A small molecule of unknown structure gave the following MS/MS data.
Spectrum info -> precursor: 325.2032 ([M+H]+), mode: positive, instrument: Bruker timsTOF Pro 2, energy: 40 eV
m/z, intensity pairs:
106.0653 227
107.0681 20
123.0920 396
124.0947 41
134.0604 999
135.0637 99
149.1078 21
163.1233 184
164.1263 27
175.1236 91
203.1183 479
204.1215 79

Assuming [M+H]+, what neutral mass results? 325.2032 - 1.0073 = 324.1959 Da.
A 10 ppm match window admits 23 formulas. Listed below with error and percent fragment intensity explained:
C16H25FN4O2 -0.7 ppm, 90%
C17H29N2O2P -2.3 ppm, 90%
C19H24N4O +2.8 ppm, 90%
C16H28N4OS -7.6 ppm, 90%
Fragment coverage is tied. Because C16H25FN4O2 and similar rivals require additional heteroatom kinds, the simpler C19H24N4O is chosen (+2.8 ppm; RDBE 10).
Which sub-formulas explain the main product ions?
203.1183 C12H15N2O+, loss of C7H10N2
175.1236 C11H15N2+, loss of C8H10N2O
163.1233 C10H15N2+, loss of C9H10N2O
134.0604 C8H8NO+, loss of C11H17N3
123.0920 C7H11N2+, loss of C12H14N2O
106.0653 C7H8N+, loss of C12H17N3O
Interpreted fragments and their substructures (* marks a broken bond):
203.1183 *C1CCCN1Cc1ccc(C(N)=O)cc1
175.1236 *CCCC(*)c1nc2c([nH]1)CCCC2
163.1233 *CCC(*)c1nc2c([nH]1)CCCC2
134.0604 *Cc1ccc(C(N)=O)cc1
With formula C19H24N4O, the structure that explains the spectrum is NC(=O)c1ccc(CN2CCCC2c2nc3c([nH]2)CCCC3)cc1.
